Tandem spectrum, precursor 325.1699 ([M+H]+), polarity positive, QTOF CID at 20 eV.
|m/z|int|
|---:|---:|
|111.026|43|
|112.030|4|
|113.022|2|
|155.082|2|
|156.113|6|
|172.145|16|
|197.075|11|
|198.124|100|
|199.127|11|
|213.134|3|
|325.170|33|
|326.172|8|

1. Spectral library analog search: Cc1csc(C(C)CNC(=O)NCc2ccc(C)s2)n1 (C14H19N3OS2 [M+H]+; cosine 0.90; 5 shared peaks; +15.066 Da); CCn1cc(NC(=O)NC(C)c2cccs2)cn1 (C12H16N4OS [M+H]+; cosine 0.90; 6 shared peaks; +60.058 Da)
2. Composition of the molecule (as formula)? C15H24N4O2S
3. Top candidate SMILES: CC(=O)N1CCN(CCNC(=O)NCc2sccc2C)CC1
